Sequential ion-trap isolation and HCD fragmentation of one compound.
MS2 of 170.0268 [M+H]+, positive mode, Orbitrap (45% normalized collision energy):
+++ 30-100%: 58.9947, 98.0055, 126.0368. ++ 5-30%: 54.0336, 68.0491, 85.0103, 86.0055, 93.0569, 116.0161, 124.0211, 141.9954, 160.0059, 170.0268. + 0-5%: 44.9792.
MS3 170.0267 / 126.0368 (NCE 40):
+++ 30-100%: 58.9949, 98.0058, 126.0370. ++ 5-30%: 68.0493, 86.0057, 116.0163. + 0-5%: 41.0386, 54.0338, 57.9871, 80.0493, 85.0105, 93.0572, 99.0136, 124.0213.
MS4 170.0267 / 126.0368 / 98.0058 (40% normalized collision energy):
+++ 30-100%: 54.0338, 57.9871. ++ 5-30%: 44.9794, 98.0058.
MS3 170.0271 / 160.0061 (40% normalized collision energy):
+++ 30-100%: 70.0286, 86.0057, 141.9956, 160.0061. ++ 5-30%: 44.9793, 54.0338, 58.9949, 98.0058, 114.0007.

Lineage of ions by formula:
C7H8NO2S+, minus CO2 gives C6H8NS+, minus C2H4 gives C4H4NS+
From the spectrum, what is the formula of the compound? C7H7NO2S
Which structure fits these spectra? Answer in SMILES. O=C(O)c1cnc(C2CC2)s1
